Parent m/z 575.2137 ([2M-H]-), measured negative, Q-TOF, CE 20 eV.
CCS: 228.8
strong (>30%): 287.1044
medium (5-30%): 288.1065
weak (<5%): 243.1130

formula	C15H16N2O4
smiles	O=C(O)C1CC1C(=O)Nc1cccc(N2CCCC2=O)c1
